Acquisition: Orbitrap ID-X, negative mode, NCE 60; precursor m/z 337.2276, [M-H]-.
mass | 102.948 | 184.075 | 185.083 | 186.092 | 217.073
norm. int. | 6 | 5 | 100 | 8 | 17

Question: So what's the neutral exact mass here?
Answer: 338.2358
Question: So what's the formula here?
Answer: C22H30N2O
Question: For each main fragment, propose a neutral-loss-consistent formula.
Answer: 186.092 C12H12NO-; 185.083 C12H11NO-; 184.075 C12H10NO-
Question: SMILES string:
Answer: Cc1[nH]c2c(C)cccc2c(=O)c1CN1CC2(C)CC1CC(C)(C)C2
